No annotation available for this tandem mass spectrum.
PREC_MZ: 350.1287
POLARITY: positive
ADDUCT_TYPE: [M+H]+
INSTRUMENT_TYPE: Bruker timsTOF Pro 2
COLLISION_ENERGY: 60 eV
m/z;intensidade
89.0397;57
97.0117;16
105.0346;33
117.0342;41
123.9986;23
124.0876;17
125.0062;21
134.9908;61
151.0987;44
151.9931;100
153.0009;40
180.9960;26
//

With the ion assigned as [M+H]+, the free molecule has mass 350.1287 - 1.0073 = 349.1214.
Tolerance 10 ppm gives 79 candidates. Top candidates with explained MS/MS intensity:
C15H19N5O3S +1.6 ppm, 100%
C12H20FN5O4S -1.7 ppm, 100%
C13H24N3O4PS -3.1 ppm, 100%
C12H17F2N5O5 +4.7 ppm, 100%
In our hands C15H19N5O3S and C12H17F2N5O5 covered the product ions equally; we went with C15H19N5O3S (+1.6 ppm, RDBE 9).
Major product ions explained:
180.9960 C8H5O3S+, loss of C7H15N5
153.0009 C7H5O2S+, loss of C8H15N5O
151.0987 C7H11N4+, loss of C8H9NO3S
134.9908 C7H3OS+, loss of C8H17N5O2
117.0342 C8H5O+, loss of C7H15N5O2S
105.0346 C7H5O+, loss of C8H15N5O2S; benzoyl
89.0397 C7H5+, loss of C8H15N5O3S
Cleavage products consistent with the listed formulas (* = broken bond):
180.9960 *C(=O)c1ccc(C)c(S(*)(=O)=O)c1
153.0009 *c1ccc(C)c(S(*)(=O)=O)c1
151.0987 *N1CCn2c(CC)nnc2C1
117.0342 *C(=O)c1ccc(C)c(*)c1
Result: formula C15H19N5O3S, SMILES CCc1nnc2n1CCN(C(=O)c1ccc(C)c(S(N)(=O)=O)c1)C2
